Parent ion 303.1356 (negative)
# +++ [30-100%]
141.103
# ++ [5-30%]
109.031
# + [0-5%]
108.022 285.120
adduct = [M-H]-
candidate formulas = C16H20N2O4 (+1.9 ppm), C14H22F2N2OS (+2.6 ppm), C14H17FN6O (-6.3 ppm), C9H17FN8O3 (+6.9 ppm), C16H21ClN4 (-8.5 ppm); 29 CHNOPSFCl formulas within 10 ppm
formula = C16H20N2O4
precursor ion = C16H19N2O4-
rdbe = 8
smiles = NC(=O)CN(C(=O)C1COc2ccccc2O1)C1CCCC1
instrument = Bruker timsTOF Pro 2
collision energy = 20 eV
ccs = 170.9
